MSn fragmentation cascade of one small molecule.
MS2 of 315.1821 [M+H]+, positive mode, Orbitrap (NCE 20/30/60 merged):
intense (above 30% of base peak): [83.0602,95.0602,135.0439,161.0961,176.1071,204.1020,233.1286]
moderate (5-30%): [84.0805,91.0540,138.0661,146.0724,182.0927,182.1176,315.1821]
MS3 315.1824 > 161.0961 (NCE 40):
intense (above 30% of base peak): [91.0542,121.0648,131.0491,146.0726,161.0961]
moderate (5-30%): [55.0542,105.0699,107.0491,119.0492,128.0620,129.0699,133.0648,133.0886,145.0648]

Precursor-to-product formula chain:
C17H23N4O2+ -(C6H10N4O)-> C11H13O+
Q: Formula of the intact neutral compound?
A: C17H22N4O2
Q: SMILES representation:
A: C1CC(c2cccc(OC)c2)N(C(=O)NCc2cnn(C)c2)C1
